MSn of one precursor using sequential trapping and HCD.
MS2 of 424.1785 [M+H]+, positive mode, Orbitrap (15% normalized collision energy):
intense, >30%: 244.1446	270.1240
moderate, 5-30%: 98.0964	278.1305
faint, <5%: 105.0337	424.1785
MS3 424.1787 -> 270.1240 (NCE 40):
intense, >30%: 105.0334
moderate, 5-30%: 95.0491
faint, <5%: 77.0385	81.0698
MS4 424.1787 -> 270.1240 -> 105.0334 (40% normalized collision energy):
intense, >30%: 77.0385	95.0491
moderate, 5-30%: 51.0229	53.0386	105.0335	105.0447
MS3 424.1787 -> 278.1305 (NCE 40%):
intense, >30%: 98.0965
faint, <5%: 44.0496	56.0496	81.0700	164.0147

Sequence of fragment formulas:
C22H23FN5O3+ -(C7H7FN2O)-> C15H16N3O2+ -(C8H11N3O)-> C7H5O+
C22H23FN5O3+ -(C8H6N2O)-> C14H17FN3O2+
{"formula": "C22H22FN5O3", "smiles": "NC(=O)c1cc(NC(=O)N2CCCCCC2c2noc(-c3ccccc3)n2)ccc1F"}
